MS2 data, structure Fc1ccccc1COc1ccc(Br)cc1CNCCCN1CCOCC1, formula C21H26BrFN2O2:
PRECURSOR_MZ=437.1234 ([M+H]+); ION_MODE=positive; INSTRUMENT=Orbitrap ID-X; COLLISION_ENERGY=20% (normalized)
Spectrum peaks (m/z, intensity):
strong (>30%): 128.1066 [C7H14NO+] 437.1232 [C21H27BrFN2O2+]
medium (5-30%): 100.0753 [C5H10NO+] 109.0445 [C7H6F+] 292.9972 [C14H11BrFO+] 350.0548 [C17H18BrFNO+]
weak (<5%): 214.0786 [C14H11FO+]
